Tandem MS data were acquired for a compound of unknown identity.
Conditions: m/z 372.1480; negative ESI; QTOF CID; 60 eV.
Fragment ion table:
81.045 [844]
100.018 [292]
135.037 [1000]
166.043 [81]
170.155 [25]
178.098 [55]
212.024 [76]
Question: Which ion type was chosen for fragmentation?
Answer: [M+HCOO]-
Question: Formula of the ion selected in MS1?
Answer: C18H19FN5O3-
Question: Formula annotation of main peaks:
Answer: 135.037 C7H4FN2-, 100.018 C7H2N-, 81.045 C4H5N2-
Question: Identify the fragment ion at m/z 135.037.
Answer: C7H4FN2-
Question: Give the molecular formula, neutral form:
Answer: C17H18FN5O
Question: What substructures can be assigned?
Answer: amide; aniline nitrogen; nitrile; benzene ring; piperidine; pyrazole; aryl fluoride
Question: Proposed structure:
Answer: Cn1cc(C(=O)NC2CCN(c3ccc(C#N)cc3F)CC2)cn1
